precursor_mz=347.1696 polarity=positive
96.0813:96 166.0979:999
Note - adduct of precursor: [M+H]+. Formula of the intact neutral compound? C15H21F3N4O2. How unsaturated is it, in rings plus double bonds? 6. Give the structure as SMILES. n12c(nn(CC(=O)N(CC(F)(F)F)C3CCC3)c1=O)CCCCC2. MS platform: Bruker timsTOF Pro 2. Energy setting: 40 eV. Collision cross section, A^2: 174.6.
